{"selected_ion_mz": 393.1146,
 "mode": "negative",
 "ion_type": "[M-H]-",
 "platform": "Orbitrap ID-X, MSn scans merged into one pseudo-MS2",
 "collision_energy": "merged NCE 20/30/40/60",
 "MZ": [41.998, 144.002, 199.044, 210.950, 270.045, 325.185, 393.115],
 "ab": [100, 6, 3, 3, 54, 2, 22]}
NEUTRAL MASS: 394.1208
CANDIDATE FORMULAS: C11H20ClFN10OS (+1.0 ppm), C18H20ClFN4O3 (+2.7 ppm), C26H18O4 (+3.5 ppm), C12H21F3N2O9 (+5.0 ppm); 86 CHNOPSFCl formulas within 5 ppm
FORMULA: C18H20ClFN4O3
FRAGMENTS: 270.045 C11H10ClFN3O2-, 144.002 C6H4ClFN-, 41.998 CNO-
GROUPS: lactam, urea, benzene ring, aryl fluoride, aryl chloride
SMILES: O=C(NC1CC(=O)N(C2CC2)C1)NC1CCN(c2ccc(F)c(Cl)c2)C1=O
